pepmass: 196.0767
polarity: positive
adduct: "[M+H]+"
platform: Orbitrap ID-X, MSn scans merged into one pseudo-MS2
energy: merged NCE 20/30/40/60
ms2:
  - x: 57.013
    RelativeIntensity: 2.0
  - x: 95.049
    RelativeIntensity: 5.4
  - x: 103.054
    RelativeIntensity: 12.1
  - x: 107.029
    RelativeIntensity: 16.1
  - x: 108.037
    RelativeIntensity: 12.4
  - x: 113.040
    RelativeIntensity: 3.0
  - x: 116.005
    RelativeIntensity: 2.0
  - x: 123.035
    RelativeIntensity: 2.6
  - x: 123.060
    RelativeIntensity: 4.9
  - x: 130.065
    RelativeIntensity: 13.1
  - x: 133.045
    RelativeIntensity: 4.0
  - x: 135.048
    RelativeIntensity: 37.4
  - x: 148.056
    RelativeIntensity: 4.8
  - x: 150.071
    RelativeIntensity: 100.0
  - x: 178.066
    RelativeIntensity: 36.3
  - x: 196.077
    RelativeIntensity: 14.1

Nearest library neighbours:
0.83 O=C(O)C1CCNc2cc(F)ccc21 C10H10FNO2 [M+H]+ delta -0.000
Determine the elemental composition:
C10H10FNO2
Functional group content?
carboxylic acid; aniline nitrogen; benzene ring; aryl fluoride
What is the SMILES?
C(=O)(O)C1CNc2ccc(F)cc2C1
